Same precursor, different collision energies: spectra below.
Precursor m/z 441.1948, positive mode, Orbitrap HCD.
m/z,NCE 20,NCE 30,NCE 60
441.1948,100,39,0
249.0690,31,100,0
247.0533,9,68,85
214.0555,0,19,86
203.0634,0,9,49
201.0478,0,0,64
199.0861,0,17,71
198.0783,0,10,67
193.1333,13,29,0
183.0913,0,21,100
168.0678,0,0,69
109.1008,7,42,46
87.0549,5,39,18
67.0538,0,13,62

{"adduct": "[M+H]+", "fragments": "249.0690 C12H13N2O2S+; 247.0533 C12H11N2O2S+; 214.0555 C12H10N2S+; 203.0634 C11H11N2S+; 201.0478 C11H9N2S+; 193.1333 C11H17N2O+; 109.1008 C8H13+; 87.0549 C3H7N2O+", "formula": "C23H28N4O3S", "smiles": "Cc1ccc(N2CN(CC(=O)NCCC3=CCCCC3)S(=O)(=O)c3cccnc32)cc1"}
